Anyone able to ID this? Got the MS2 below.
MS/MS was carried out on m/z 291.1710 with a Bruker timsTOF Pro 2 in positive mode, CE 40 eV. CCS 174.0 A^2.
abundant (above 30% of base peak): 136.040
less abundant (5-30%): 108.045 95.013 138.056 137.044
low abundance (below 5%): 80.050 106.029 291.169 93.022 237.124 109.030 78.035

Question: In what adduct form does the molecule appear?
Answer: [M+H]+
Question: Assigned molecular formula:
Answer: C16H22N2O3
Question: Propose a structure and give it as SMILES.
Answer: C1(OCC2CC2)CCN(C(=O)c2ccc(OC)nc2)CC1
